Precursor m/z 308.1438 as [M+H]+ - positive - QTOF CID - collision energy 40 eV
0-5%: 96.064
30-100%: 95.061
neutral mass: 307.1354
candidate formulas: C8H21N9S2 (+1.3 ppm), C15H21N3O2S (+3.5 ppm), C12H19F2N3O4 (+7.0 ppm); 33 CHNOPSFCl formulas within 10 ppm
formula: C15H21N3O2S
fragments: 95.061 C5H7N2+
smiles: CC(NS(=O)(=O)c1ccc(C(C)(C)C)cc1)c1cc[nH]n1
